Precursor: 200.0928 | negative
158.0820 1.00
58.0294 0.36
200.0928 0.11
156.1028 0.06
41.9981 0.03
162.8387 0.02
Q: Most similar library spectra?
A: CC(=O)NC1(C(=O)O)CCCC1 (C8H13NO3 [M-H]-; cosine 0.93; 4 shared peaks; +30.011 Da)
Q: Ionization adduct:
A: [M-H]-
Q: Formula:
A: C9H15NO4
Q: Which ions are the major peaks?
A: 158.0820 C7H12NO3-, 156.1028 C8H14NO2-, 58.0294 C2H4NO-, 41.9981 CNO-
Q: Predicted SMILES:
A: CC(=O)NC(C(=O)O)C1CCOCC1
Q: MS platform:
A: Orbitrap ID-X
Q: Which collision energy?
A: 30% (normalized)
